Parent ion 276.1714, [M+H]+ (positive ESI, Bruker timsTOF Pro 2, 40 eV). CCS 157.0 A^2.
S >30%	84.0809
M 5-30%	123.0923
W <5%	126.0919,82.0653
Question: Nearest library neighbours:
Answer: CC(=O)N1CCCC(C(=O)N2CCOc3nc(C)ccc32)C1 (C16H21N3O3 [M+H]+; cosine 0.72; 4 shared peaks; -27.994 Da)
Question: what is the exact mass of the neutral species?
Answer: 275.1634
Question: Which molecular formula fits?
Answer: C15H21N3O2
Question: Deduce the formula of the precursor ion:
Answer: C15H22N3O2+
Question: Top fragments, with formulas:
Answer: 126.0919 C7H12NO+; 123.0923 C7H11N2+; 84.0809 C5H10N+
Question: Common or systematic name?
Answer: 1-acetyl-N,3-dimethyl-N-(5-methylpyridin-2-yl)pyrrolidine-3-carboxamide
Question: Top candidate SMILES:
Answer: CC(=O)N1CCC(C)(C(=O)N(C)c2ccc(C)cn2)C1
